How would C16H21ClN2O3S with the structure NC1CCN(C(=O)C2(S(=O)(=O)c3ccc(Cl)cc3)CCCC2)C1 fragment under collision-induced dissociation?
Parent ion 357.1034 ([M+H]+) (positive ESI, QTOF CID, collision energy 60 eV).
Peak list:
strong (>30%): 85.077 95.050 111.000 130.972 158.967
medium (5-30%): 67.054 68.050 70.065 85.040 87.092 123.998 136.113 153.141 154.111 176.978 181.136
CCS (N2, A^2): 180.6
